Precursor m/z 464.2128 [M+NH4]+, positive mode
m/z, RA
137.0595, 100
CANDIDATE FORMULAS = C20H30O11 (+0.4 ppm), C14H28F6N4O3S (+0.8 ppm), C24H31ClN2O2S (-1.1 ppm); 102 CHNOPSFCl formulas within 5 ppm
FORMULA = C20H30O11
CLASS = Benzene and substituted derivatives
SMILES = CCC(C)(O)C(O)C(=O)OCc1ccc(OC2OC(CO)C(O)C(O)C2O)c(OC)c1
INSTRUMENT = Orbitrap ID-X
COLLISION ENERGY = 15% (normalized)
